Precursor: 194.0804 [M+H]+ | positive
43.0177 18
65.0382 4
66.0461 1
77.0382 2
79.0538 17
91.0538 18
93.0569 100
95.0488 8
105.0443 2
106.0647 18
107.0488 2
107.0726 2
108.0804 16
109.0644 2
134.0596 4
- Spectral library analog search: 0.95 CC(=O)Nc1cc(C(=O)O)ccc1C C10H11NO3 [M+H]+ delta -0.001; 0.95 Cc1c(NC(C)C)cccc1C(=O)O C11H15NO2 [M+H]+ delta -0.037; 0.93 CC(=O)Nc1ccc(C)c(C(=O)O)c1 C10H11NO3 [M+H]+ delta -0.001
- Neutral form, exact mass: 193.0739
- Formula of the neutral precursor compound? C10H11NO3
- Top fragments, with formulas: 134.0596 C8H8NO+, 108.0804 C7H10N+, 106.0647 C7H8N+, 95.0488 C6H7O+, 93.0569 C6H7N+, 91.0538 C7H7+, 79.0538 C6H7+, 43.0177 C2H3O+
- Functional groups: carboxylic acid, amide, benzene ring
- Tentative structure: CC(=O)Nc1cccc(C(=O)O)c1C
- Identity: 3-ACETAMIDO-2-METHYLBENZOIC ACID
- Which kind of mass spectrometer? Orbitrap ID-X
- Energy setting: 60% (normalized)
